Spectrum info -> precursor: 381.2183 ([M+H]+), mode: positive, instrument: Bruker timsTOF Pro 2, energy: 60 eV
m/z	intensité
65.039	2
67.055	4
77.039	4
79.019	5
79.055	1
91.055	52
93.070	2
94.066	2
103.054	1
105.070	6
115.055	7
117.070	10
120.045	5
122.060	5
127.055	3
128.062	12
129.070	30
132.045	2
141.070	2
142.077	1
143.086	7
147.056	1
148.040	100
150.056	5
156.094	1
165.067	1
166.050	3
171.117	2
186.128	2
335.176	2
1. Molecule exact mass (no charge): 380.2100
2. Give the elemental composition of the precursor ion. C23H29N2O3+
3. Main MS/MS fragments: 148.040 C8H6NO2+, 143.086 C11H11+, 129.070 C10H9+, 128.062 C10H8+, 117.070 C9H9+, 115.055 C9H7+, 105.070 C8H9+, 91.055 C7H7+
4. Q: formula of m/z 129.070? C10H9+
5. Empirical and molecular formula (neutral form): C23H28N2O3
6. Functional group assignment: ester; amide; benzene ring; piperidine; pyrrolidine
7. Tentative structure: CCOC(=O)c1[nH]c(C)c(C(=O)N2C3CCC2CC(c2ccccc2)C3)c1C
